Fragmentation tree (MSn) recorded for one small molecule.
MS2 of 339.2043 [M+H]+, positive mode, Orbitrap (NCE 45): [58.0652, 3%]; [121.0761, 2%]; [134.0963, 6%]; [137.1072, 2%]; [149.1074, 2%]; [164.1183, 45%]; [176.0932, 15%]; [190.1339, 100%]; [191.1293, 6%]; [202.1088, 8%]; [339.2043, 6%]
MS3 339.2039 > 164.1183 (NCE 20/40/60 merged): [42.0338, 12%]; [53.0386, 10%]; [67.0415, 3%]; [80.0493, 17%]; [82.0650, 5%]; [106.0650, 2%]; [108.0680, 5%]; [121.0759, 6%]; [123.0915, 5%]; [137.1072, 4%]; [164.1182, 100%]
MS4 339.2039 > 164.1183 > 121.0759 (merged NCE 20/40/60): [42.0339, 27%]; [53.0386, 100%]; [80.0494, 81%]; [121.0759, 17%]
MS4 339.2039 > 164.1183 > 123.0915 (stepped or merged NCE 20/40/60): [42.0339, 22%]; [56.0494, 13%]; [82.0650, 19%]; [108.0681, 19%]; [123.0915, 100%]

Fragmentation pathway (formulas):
C17H23N8+ -(C8H9N5)-> C9H14N3+ -(C2H5N)-> C7H9N2+
C17H23N8+ -(C8H9N5)-> C9H14N3+ -(C2H3N)-> C7H11N2+
1. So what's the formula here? C17H22N8
2. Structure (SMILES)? Cc1cc(N2CCN(c3nc(C)nc(C)c3C)CC2)n2ncnc2n1
